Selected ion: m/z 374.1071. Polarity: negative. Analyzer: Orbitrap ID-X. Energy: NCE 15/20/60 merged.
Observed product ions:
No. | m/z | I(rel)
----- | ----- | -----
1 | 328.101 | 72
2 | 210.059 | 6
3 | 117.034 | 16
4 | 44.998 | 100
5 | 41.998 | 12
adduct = [M+HCOO]-
formula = C18H19NO3S
groups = amide; alcohol; benzene ring; furan; thiophene
smiles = O=C(NCCC(CCO)c1cccs1)c1cc2ccccc2o1
